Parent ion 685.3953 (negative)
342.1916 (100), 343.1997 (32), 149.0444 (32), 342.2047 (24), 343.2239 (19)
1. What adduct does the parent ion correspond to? [2M-H]-
2. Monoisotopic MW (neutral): 343.2008
3. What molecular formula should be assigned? C18H25N5O2
4. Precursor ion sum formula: C36H49N10O4-
5. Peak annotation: 342.1916 C18H24N5O2-
6. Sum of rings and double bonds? 9
7. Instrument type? Bruker timsTOF Pro 2
8. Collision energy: 60 eV
9. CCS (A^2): 266.1
